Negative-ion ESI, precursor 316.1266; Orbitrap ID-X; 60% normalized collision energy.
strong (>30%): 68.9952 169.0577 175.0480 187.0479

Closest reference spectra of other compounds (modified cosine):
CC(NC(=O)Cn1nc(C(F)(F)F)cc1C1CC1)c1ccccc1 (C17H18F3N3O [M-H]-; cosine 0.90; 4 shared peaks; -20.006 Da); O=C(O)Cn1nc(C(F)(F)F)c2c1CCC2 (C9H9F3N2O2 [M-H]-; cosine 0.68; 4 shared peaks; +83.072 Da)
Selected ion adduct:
[M-H]-
Formulas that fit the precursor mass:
C10H25FN3O3PS (+0.2 ppm), C9H21F2N5O3S (+1.8 ppm), C12H15N9O2 (-3.1 ppm), C14H18F3N3O2 (-3.9 ppm), C10H24ClN3O6 (-4.7 ppm); 19 CHNOPSFCl formulas within 5 ppm
From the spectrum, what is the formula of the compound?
C14H18F3N3O2
Precursor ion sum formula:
C14H17F3N3O2-
What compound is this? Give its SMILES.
O=C(Cn1nc(C(F)(F)F)cc1C1CC1)NCC1CCCO1
